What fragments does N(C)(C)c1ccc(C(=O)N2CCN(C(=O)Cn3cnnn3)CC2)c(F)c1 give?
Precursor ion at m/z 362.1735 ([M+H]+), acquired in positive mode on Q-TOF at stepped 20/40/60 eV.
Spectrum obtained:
strong (>30%): 166.067 [C9H9FNO+]
medium (5-30%): 138.072 [C8H9FN+]
weak (<5%): 97.045 [C6H6F+] 109.045 [C7H6F+] 110.051 123.048 [C7H6FN+]
Ion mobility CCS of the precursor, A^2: 179.5
